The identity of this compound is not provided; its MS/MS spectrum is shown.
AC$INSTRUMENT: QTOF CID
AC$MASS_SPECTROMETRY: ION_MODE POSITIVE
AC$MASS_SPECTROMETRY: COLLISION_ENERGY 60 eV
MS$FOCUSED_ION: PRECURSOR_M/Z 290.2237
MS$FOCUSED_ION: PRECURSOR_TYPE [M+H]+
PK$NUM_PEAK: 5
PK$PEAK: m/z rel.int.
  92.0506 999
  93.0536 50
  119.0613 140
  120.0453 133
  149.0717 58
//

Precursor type [M+H]+; M(neutral) = 290.2237 - 1.0073 = 289.2164 Da.
Candidates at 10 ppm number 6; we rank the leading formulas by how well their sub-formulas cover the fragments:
C17H27N3O +3.5 ppm, 96%
C10H24FN9 +8.8 ppm, 14%
C15H32NO2P -2.2 ppm, 10%
C16H32ClNO -2.8 ppm, 10%
C14H28FN3O2 -0.5 ppm, 4%
Best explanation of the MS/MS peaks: C17H27N3O (+3.5 ppm, RDBE 6).
Consistent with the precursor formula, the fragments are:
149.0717 C8H9N2O+, loss of C9H19N
120.0453 C7H6NO+, loss of C10H22N2
119.0613 C7H7N2+, loss of C10H21NO
92.0506 C6H6N+, loss of C11H22N2O
The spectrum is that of N-[3-(3,5-dimethylpiperidin-1-yl)propyl]-6-methylpyridine-2-carboxamide, C17H27N3O, SMILES Cc1cccc(C(=O)NCCCN2CC(C)CC(C)C2)n1.
